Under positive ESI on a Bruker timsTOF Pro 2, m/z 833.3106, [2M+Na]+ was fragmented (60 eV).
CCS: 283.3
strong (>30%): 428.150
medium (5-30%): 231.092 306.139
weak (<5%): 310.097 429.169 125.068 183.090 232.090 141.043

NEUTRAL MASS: 405.1601
PRECURSOR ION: C44H40F2N10NaO4+
FORMULA: C22H20FN5O2
RDBE: 15
GROUPS: amide; benzene ring; pyrazole; aryl fluoride
SMILES: N(Cc1nc(-c2ccccc2)no1)C(=O)c1cnn(-c2ccc(F)cc2)c1C(C)C
NAME: 1-(4-fluorophenyl)-N-[(3-phenyl-1,2,4-oxadiazol-5-yl)methyl]-5-(propan-2-yl)-1H-pyrazole-4-carboxamide
